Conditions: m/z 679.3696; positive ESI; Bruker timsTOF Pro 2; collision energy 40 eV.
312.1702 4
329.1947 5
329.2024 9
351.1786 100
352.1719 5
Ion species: [2M+Na]+
Identify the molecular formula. C18H24N4O2
Proposed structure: Cc1nnc2n1CCN(C(=O)COc1ccccc1C(C)(C)C)C2
